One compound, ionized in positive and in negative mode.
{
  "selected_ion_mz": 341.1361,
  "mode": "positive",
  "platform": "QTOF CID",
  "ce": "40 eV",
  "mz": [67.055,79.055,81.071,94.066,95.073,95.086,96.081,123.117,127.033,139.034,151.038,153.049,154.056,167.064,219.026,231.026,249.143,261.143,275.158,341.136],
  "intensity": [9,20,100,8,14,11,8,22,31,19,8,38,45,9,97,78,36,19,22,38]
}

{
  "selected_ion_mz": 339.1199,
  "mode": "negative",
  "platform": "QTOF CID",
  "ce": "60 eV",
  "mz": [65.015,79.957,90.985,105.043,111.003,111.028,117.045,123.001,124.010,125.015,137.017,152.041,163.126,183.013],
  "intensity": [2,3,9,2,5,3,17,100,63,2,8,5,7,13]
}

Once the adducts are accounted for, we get 340.1288 from 341.1361 as [M+H]+; 340.1272 from 339.1199 as [M-H]-.
- What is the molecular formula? C16H24N2O2S2
- Formula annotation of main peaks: from the [M+H]+ precursor, 249.143 C14H21N2S+; 154.056 C7H10N2S+; 153.049 C7H9N2S+; 127.033 C5H7N2S+; 81.071 C6H9+
- Structure, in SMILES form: O=S1(=O)CCC(c2csc(NCC3CCC4(CC3)CC4)n2)C1
